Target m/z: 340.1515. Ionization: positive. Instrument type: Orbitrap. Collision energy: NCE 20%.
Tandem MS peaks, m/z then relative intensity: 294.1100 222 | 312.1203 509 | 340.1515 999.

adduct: [M+Na]+
neutral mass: 317.1627
neutral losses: C2H4 (ethylene) to 312.1203; C2H6O (ethanol) to 294.1100
formula: C18H23NO4
smiles: CCCCCCn1c(=O)c(C(=O)OCC)c(O)c2ccccc21
name: Ethyl 1-hexyl-4-hydroxy-2-oxo-1,2-dihydro-3-quinolinecarboxylate
